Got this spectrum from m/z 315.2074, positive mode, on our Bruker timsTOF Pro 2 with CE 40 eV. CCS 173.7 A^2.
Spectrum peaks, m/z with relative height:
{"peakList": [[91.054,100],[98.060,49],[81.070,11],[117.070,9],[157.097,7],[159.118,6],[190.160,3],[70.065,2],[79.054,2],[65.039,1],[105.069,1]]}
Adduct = [M+H]+
Formula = C19H26N2O2
Smiles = CN(C(=O)C1CCCC(=O)N1)C1CCCCC1c1ccccc1
